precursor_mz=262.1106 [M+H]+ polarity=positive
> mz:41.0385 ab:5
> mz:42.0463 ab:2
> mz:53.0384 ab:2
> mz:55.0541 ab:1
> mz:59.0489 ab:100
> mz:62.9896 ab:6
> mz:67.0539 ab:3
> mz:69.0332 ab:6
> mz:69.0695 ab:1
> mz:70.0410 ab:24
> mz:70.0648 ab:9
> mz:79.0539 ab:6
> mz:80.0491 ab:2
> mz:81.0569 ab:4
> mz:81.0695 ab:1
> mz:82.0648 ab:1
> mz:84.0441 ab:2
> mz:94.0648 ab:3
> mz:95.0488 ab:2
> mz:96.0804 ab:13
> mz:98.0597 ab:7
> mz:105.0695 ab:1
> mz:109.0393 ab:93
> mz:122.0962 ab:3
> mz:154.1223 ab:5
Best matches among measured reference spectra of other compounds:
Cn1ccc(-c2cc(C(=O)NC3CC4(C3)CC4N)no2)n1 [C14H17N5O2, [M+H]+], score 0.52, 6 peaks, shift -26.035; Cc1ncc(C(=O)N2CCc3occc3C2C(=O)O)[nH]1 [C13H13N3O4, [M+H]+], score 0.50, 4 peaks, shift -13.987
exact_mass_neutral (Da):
261.1035
Based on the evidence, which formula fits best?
C11H19NO4S
Assign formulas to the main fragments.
96.0804 C6H10N+, 70.0410 C4H6O+, 59.0489 C3H7O+
MS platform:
Orbitrap ID-X
CE:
60% (normalized)
